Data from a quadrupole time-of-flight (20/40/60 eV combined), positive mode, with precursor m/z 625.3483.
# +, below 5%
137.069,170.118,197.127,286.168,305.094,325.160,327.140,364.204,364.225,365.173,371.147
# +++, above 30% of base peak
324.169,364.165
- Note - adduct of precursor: [2M+Na]+
- Enter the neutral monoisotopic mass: 301.1790
- Anyone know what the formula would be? C17H23N3O2
- Precursor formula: C34H46N6NaO4+
- MS2 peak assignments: 324.169 C17H23N3NaO2+
- Any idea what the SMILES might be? Cc1ccccc1C1(CNC(=O)N2CCNC(=O)C2C)CC1
